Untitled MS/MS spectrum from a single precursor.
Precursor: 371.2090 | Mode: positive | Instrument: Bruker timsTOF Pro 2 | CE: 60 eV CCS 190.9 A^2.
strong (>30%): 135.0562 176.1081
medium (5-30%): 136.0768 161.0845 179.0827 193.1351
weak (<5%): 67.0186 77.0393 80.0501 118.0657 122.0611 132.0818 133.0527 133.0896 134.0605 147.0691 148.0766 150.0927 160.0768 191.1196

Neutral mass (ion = [M+H]+): 371.2090 - 1.0073 = 370.2017 Da.
Only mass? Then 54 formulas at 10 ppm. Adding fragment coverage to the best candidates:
C17H27FN4O4 +0.2 ppm, 100%
C18H31N2O4P -1.1 ppm, 98%
C20H26N4O3 +3.3 ppm, 98%
C15H27ClN8O +5.6 ppm, 98%
Equal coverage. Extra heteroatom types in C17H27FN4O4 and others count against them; C20H26N4O3 stands (+3.3 ppm, RDBE 10).
Main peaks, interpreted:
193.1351 C11H17N2O+, loss of C9H10N2O2
191.1196 C11H15N2O+, loss of C9H12N2O2
179.0827 C9H11N2O2+, loss of C11H16N2O
176.1081 C11H14NO+, loss of C9H13N3O2
148.0766 C9H10NO+, loss of C11H17N3O2
136.0768 C8H10NO+, loss of C12H17N3O2
135.0562 C7H7N2O+, loss of C13H20N2O2
133.0896 C9H11N+, loss of C11H16N3O3
80.0501 C5H6N+, loss of C15H21N3O3
It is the C20H26N4O3 compound drawn as COc1ccc(C2CCN(C(=O)c3n[nH]c4c3CC(C)OC4C)CC2)nc1.
